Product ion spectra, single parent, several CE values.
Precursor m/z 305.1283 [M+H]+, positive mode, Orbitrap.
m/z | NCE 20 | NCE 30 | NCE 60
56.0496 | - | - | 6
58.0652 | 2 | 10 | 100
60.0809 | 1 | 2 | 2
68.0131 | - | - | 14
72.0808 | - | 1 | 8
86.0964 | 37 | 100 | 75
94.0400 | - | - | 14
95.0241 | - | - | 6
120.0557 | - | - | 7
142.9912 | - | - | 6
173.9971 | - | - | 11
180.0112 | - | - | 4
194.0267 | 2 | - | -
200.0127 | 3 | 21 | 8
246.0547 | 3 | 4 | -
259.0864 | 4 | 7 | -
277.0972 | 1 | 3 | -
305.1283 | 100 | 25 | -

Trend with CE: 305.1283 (C11H21N4O4S+) dominant early, 58.0652 (C3H8N+) dominant late.
Question: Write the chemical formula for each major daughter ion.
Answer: 200.0127 C6H6N3O3S+; 173.9971 C4H4N3O3S+; 86.0964 C5H12N+; 58.0652 C3H8N+
Question: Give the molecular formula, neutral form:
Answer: C11H20N4O4S
Question: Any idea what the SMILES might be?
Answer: O=S(=O)(NCCN(C)CC)c1[nH]ncc1C(=O)OCC
